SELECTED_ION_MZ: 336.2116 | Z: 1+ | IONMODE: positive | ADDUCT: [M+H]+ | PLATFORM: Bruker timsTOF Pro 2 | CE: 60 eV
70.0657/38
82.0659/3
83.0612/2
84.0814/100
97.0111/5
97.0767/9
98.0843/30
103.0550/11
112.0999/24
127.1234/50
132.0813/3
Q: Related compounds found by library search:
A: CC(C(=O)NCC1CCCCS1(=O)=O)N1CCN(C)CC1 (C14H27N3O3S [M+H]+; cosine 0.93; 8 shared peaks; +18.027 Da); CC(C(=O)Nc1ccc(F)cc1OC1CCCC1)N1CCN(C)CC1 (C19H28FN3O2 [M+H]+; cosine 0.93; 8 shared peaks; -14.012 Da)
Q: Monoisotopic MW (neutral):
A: 335.2031
Q: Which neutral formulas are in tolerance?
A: C17H34ClNOS (-1.9 ppm), C18H29N3OS (+3.6 ppm), C20H30ClNO (+8.1 ppm), C17H28F3NO2 (-8.6 ppm); 20 CHNOPSFCl formulas within 10 ppm
Q: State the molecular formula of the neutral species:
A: C18H29N3OS
Q: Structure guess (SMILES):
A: CC(C(=O)NCC1(c2cccs2)CCCC1)N1CCN(C)CC1
Q: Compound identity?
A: 2-(4-methylpiperazin-1-yl)-N-{[1-(thiophen-2-yl)cyclopentyl]methyl}propanamide
